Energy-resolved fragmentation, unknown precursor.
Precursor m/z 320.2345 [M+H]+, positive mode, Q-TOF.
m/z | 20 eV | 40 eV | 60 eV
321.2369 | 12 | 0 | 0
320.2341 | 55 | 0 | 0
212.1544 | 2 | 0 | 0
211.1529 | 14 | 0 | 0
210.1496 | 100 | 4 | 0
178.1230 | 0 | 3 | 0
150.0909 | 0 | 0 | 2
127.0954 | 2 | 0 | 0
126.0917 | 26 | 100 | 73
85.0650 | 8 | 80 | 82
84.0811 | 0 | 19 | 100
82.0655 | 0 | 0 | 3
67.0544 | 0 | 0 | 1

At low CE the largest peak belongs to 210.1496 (C12H20NO2+); by high CE, 84.0811 (C5H10N+) is largest.
- Composition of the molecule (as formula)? C18H29N3O2
- 2D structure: C(C(=O)N1CCCC1Cn1ccnc1C(C)C)C1(OC)CCC1
